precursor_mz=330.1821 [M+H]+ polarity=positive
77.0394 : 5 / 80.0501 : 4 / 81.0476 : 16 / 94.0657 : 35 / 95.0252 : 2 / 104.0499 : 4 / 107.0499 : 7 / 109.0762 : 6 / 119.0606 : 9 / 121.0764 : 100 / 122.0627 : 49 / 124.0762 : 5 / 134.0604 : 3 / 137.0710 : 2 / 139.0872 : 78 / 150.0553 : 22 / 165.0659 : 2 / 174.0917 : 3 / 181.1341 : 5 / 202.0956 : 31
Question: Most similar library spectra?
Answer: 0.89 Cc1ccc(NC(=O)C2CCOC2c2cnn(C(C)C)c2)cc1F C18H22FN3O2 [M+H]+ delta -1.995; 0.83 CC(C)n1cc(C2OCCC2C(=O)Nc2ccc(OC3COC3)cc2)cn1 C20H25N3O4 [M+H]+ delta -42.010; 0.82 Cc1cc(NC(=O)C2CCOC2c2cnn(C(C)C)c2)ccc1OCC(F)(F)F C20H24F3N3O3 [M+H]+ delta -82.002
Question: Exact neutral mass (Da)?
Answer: 329.1739
Question: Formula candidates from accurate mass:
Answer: C11H29ClN5O2P (+0.3 ppm), C18H23N3O3 (+2.7 ppm), C13H24ClN7O (+5.3 ppm), C18H26ClF2N (+8.0 ppm); 35 CHNOPSFCl formulas within 10 ppm
Question: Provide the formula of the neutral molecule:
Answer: C18H23N3O3
Question: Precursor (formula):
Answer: C18H24N3O3+
Question: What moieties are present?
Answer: amide; phenol; benzene ring; pyrazole
Question: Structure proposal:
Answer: C(C)(C)n1cc(C2OCCC2C(=O)Nc2cc(C)ccc2O)cn1
Question: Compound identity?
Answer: (2S,3S)-N-(2-hydroxy-5-methylphenyl)-2-[1-(propan-2-yl)-1H-pyrazol-4-yl]oxolane-3-carboxamide
Question: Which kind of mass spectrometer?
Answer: Bruker timsTOF Pro 2
Question: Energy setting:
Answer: 40 eV
Question: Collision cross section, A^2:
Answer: 186.8
